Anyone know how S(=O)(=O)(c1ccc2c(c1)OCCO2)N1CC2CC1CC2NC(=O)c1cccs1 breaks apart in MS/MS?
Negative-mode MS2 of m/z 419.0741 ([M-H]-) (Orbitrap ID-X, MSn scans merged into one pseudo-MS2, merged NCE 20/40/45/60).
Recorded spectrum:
ABUNDANT, over 30%: m/z 82.9954, 419.0739
LESS ABUNDANT, 5 to 30%: m/z 65.9984, 136.0014
LOW ABUNDANCE, up to 5%: m/z 56.9798, 150.0309, 335.0702
